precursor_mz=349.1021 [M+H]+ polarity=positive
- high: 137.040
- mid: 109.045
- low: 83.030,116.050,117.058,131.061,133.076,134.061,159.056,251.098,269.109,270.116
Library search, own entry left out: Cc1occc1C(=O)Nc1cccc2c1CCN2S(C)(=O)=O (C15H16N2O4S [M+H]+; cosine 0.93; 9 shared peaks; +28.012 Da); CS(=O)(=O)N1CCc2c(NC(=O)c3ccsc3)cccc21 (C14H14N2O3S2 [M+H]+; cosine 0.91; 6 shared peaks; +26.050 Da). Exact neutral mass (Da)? 348.0944. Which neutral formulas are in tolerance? C17H17FN2O3S (+1.2 ppm), C14H16ClF3N4O (-4.7 ppm), C17H20N2O2S2 (-5.2 ppm), C16H20Cl2F2N2 (-6.7 ppm), C8H16F3N6O4P (+7.3 ppm); 110 CHNOPSFCl formulas within 10 ppm. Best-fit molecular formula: C17H17FN2O3S. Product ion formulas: 269.109 C16H14FN2O+, 137.040 C8H6FO+, 109.045 C7H6F+. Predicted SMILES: Cc1cc(C(=O)Nc2cccc3c2CCN3S(C)(=O)=O)ccc1F. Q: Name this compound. 4-fluoro-N-(1-methanesulfonyl-2,3-dihydro-1H-indol-4-yl)-3-methylbenzamide. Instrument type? Bruker timsTOF Pro 2. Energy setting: 40 eV. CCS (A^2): 185.4.
